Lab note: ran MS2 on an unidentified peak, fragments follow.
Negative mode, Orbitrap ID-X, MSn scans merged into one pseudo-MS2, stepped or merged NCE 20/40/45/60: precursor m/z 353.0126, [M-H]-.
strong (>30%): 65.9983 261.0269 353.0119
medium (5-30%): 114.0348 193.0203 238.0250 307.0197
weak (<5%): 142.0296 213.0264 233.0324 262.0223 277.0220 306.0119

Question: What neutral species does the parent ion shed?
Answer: NO2 (a nitro radical) to 307.0197
Question: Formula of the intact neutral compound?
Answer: C13H5F3N4O5
Question: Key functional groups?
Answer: nitrile; nitro; benzene ring; pyridine; trifluoromethyl
Question: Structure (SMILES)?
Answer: N#Cc1c(C(F)(F)F)c([N+](=O)[O-])c(-c2cccc([N+](=O)[O-])c2)[nH]c1=O
Question: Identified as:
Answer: SynuClean-D
